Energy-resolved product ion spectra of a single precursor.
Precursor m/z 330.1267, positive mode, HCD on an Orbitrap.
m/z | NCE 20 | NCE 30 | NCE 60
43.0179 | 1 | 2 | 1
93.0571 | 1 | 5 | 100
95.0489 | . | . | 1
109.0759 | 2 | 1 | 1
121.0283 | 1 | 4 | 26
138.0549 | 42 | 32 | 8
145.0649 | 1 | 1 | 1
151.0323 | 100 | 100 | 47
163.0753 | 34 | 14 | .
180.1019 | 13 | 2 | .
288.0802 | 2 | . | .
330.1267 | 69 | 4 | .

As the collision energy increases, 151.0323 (C7H7N2S+) gives way to 93.0571 (C6H7N+) as the dominant ion.
Question: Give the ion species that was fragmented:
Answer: [M+H]+
Question: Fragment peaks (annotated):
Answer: 180.1019 C10H14NO2+, 163.0753 C10H11O2+, 151.0323 C7H7N2S+, 138.0549 C7H8NO2+, 121.0283 C7H5O2+, 93.0571 C6H7N+
Question: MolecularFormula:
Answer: C17H19N3O2S
Question: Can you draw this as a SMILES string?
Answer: CC(C)Oc1ccccc1C(=O)NC(=S)NCc1cccnc1
